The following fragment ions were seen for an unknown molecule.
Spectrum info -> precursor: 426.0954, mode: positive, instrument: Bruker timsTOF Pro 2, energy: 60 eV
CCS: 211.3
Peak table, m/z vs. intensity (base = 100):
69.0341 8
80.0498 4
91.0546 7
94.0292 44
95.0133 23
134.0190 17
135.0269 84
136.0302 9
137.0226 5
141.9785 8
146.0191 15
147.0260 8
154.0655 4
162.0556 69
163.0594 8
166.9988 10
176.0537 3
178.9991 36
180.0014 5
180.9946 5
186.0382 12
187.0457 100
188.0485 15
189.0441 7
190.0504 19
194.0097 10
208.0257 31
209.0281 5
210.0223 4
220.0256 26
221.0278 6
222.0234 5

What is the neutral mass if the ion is [M+H]+? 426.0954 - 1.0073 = 425.0881 Da.
Formula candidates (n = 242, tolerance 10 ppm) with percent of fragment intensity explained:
C16H14F3N7O2S -0.1 ppm, 100%
C18H12FN7O5 -0.6 ppm, 100%
C19H24NO4PS2 -0.7 ppm, 100%
C20H15F4NO5 -1.2 ppm, 100%
C21H19N3O3S2 +3.2 ppm, 100%
Fragment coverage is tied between C21H19N3O3S2 and C18H12FN7O5; the assignment is C21H19N3O3S2 (+3.2 ppm, RDBE 14).
Breaking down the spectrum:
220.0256 C11H10NS2+, loss of C10H10N2O3
208.0257 C10H10NS2+, loss of C11H10N2O3
178.9991 C9H7S2+, loss of C12H13N3O3
162.0556 C9H8NO2+, loss of C12H12N2OS2
94.0292 C5H4NO+, loss of C16H16N2O2S2
Best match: Cc1nc(-c2cc3c(s2)CCN(C(=O)Cc2nc(-c4ccco4)oc2C)C3)cs1 [C21H19N3O3S2]
Alternative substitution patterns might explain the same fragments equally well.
